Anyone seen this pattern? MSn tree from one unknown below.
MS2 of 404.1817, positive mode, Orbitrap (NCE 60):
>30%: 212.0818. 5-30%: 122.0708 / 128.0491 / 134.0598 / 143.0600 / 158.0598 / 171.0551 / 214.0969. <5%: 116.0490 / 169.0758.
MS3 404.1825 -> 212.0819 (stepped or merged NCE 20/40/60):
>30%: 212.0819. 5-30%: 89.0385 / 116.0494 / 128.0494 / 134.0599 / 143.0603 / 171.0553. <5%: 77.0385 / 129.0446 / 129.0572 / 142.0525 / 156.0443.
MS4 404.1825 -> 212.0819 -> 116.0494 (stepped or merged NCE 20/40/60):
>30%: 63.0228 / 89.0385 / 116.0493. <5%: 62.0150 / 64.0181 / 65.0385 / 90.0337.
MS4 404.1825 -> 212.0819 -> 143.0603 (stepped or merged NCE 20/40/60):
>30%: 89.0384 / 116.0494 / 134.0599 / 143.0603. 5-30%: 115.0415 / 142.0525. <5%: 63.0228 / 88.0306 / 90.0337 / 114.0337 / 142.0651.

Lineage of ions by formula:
C21H22N7O2+ -(C9H12N4O)-> C12H10N3O+ -(C4H4N2O)-> C8H6N+
C21H22N7O2+ -(C9H12N4O)-> C12H10N3O+ -(C3H3NO)-> C9H7N2+
1. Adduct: [M+H]+
2. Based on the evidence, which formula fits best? C21H21N7O2
3. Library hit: 2-[6-(5-METHYL-1,3,4-OXADIAZOL-2-YL)-1H-INDOL-1-YL]-1-[4-(PYRIMIDIN-2-YL)PIPERAZIN-1-YL]ETHAN-1-ONE
4. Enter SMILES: Cc1nnc(-c2ccc3ccn(CC(=O)N4CCN(c5ncccn5)CC4)c3c2)o1
